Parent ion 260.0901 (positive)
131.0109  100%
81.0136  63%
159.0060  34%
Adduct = [M+H]+
Candidate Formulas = C9H13F4NO3 (-1.3 ppm), C9H14ClN5O2 (-3.0 ppm), C12H12F3NO2 (+3.1 ppm), C14H13NO4 (-6.3 ppm), C9H19ClFNO2S (+7.4 ppm); 24 CHNOPSFCl formulas within 10 ppm
Formula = C12H12F3NO2
Fragments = 159.0060 C7H2F3O+, 131.0109 C6H2F3+
Smiles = CC1OCCC1NC(=O)c1c(F)ccc(F)c1F
Instrument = Bruker timsTOF Pro 2
Collision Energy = 60 eV
Ccs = 146.9
